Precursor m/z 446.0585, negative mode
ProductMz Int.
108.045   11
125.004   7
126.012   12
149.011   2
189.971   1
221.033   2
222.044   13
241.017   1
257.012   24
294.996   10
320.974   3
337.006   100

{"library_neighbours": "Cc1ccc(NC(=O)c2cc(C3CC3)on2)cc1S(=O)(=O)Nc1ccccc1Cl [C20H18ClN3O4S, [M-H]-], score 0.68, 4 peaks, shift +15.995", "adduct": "[M-H]-", "neutral_mass": "447.0656", "candidate_formulas": "C20H18ClN3O5S (+0.5 ppm), C24H9F4N3O2 (+6.0 ppm), C23H12ClF2N5O (-9.1 ppm); 336 CHNOPSFCl formulas within 10 ppm", "formula": "C20H18ClN3O5S", "fragments": "337.006 C14H10ClN2O4S-; 108.045 C6H6NO-", "smiles": "c1cccc(NS(=O)(=O)c2cc(NC(=O)c3cc(C4CC4)on3)ccc2OC)c1Cl", "instrument": "Bruker timsTOF Pro 2", "collision_energy": "40 eV", "ccs": "208.0"}
